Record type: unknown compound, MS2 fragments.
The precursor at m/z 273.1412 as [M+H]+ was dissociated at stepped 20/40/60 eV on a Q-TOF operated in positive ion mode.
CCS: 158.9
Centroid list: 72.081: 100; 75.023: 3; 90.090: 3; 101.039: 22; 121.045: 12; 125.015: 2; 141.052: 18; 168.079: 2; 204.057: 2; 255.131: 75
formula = C13H18F2N2O2
groups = alcohol, urea, benzene ring, aryl fluoride
smiles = CC(C)(O)CNC(=O)NCCc1cc(F)ccc1F
